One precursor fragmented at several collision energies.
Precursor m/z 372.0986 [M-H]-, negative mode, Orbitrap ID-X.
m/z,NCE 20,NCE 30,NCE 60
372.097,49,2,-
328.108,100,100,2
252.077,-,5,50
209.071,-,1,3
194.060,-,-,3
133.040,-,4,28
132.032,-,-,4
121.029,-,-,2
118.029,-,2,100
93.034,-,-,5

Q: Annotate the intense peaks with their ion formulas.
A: 328.108 C20H14N3O2-, 252.077 C14H10N3O2-
Q: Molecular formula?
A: C21H15N3O4
Q: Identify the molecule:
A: Deferasirox
Q: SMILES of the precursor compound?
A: O=C(O)c1ccc(-n2nc(-c3ccccc3O)nc2-c2ccccc2O)cc1
